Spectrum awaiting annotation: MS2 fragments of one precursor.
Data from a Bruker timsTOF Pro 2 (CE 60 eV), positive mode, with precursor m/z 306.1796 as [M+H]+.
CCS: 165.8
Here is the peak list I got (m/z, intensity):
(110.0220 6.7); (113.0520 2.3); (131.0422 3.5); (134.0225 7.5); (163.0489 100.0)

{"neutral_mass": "305.1715", "precursor_ion": "C14H23F3N3O+", "fragments": "163.0489 C6H6F3N2+; 134.0225 C5H3F3N+", "formula": "C14H22F3N3O", "rdbe": "4", "smiles": "CN(Cc1cnn(C)c1C(F)(F)F)C1CCC(CO)CC1"}
